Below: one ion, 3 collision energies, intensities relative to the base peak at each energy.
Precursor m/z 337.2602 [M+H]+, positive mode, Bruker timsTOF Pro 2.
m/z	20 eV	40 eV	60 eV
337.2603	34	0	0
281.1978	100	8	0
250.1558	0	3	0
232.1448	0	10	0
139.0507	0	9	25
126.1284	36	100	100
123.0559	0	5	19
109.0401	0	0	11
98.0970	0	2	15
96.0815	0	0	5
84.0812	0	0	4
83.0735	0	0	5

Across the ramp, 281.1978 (C14H25N4O2+) is the base peak at the low end and 126.1284 (C8H16N+) at the high end.
fragments: 281.1978 C14H25N4O2+; 139.0507 C6H7N2O2+; 126.1284 C8H16N+; 123.0559 C6H7N2O+; 109.0401 C5H5N2O+; 98.0970 C6H12N+
formula: C18H32N4O2
name: tert-butyl 5-({[(1,4-dimethylpiperidin-4-yl)methyl]amino}methyl)-1-methyl-1H-pyrazole-4-carboxylate
smiles: CN1CCC(C)(CNCc2c(C(=O)OC(C)(C)C)cnn2C)CC1
